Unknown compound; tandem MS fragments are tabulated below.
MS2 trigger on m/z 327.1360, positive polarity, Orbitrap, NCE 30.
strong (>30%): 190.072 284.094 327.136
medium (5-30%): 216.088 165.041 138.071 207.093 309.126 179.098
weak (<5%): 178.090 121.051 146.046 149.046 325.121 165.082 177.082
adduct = [M+H]+
neutral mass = 326.1291
formula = C16H15FN6O
groups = amide; aniline nitrogen; benzene ring; piperazine; pyrimidine; aryl fluoride
smiles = O=C(c1nc2ncccn2n1)N1CCN(c2ccc(F)cc2)CC1
